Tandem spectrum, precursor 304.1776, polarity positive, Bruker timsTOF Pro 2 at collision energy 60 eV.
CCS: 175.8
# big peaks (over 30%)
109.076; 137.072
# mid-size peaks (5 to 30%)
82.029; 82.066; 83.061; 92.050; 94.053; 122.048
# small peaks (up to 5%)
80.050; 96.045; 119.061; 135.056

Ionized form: [M+H]+
Identify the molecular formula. C15H21N5O2
Write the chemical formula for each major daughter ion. 137.072 C7H9N2O+; 119.061 C7H7N2+; 109.076 C6H9N2+; 94.053 C5H6N2+; 92.050 C6H6N+; 83.061 C4H7N2+; 82.066 C5H8N+; 82.029 C4H4NO+
Please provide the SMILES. CCc1nn(C)cc1C(=O)NC1CCCC1Oc1cn[nH]c1
